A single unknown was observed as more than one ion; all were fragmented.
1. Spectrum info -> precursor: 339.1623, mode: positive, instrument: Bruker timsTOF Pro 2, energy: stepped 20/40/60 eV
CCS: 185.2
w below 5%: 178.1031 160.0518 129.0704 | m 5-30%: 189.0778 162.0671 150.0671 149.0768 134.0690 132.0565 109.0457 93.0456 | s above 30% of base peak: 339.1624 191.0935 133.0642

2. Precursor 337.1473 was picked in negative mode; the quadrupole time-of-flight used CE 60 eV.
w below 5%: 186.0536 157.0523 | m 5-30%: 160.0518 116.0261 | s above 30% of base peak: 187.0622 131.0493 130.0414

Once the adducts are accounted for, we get 338.1550 from 339.1623 as [M+H]+; 338.1546 from 337.1473 as [M-H]-.
Question: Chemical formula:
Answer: C19H19FN4O
Question: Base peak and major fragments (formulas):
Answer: from the [M+H]+ precursor, 191.0935 C9H11N4O+; 189.0778 C9H9N4O+; 162.0671 C8H8N3O+; 149.0768 C10H10F+; 109.0457 C7H6F+
Question: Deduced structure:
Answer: Cc1nc2cc(C(=O)N(C)C(c3ccc(F)cc3)C3CC3)cnc2[nH]1
